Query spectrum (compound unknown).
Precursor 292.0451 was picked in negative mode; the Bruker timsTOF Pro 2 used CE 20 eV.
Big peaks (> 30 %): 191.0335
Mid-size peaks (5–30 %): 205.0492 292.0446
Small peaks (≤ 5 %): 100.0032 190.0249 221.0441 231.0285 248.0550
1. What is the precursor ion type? [M-H]-
2. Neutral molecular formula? C14H12FNO3S
3. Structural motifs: carboxylic acid, amide, benzene ring, thiophene, aryl fluoride
4. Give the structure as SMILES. Cc1cc(C(=O)NCC(=O)O)sc1-c1ccc(F)cc1
5. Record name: 2-{[5-(4-fluorophenyl)-4-methylthiophen-2-yl]formamido}acetic acid
